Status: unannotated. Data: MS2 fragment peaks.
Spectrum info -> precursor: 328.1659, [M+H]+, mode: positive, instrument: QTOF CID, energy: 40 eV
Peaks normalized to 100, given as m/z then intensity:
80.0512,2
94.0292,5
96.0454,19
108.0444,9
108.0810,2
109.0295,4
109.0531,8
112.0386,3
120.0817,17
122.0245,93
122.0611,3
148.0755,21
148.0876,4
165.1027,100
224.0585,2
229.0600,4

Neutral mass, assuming [M+H]+: 328.1659 - 1.0073 = 327.1586 Da.
37 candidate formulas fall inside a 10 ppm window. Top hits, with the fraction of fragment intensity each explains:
C18H21N3O3 +1.0 ppm, 100%
C13H22ClN7O +3.6 ppm, 100%
C12H22N7O2P +4.2 ppm, 100%
Coverage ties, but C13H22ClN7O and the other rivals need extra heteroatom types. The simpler C18H21N3O3 is right (+1.0 ppm; RDBE 10).
Can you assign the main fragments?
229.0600 C12H9N2O3+, loss of C6H13N
165.1027 C9H13N2O+, loss of C9H9NO2
148.0755 C9H10NO+, loss of C9H12N2O2
122.0245 C6H4NO2+, loss of C12H18N2O
120.0817 C8H10N+, loss of C10H12N2O3
109.0531 C6H7NO+, loss of C12H15N2O2
108.0444 C6H6NO+, loss of C12H16N2O2
96.0454 C5H6NO+, loss of C13H16N2O2
94.0292 C5H4NO+, loss of C13H18N2O2
Which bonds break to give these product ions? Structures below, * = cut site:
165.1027 *N(*)Cc1ccnc(OC(C)C)c1
148.0755 *Cc1ccnc(OC(C)C)c1
122.0245 *C(=O)c1cccnc1O
109.0531 *Cc1ccnc(O*)c1
Everything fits CC(C)Oc1cc(CN(C(=O)c2cccnc2O)C2CC2)ccn1, a C18H21N3O3 molecule.
